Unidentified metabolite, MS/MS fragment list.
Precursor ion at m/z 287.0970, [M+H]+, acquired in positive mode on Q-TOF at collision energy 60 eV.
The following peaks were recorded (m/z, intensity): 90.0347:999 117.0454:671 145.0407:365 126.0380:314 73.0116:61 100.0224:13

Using [M+H]+, the arithmetic 287.0970 - 1.0073 gives 286.0897 Da for M.
Elemental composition C14H14N4OS (+3.1 ppm, RDBE 10), picked from 39 formulas within 10 ppm.
Fragments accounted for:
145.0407 C8H5N2O+, loss of C6H10N2S
126.0380 C6H8NS+, loss of C8H7N3O
117.0454 C7H5N2+, loss of C7H10N2OS
Give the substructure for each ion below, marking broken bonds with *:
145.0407 *C(=O)c1cccc2cn[nH]c12
126.0380 *C(C)c1nc(C)cs1
117.0454 *c1cccc2cn[nH]c12
Output: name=N-[1-(4-methyl-1,3-thiazol-2-yl)ethyl]-1H-indazole-7-carboxamide; formula=C14H14N4OS; smiles=Cc1csc(C(C)NC(=O)c2cccc3cn[nH]c23)n1
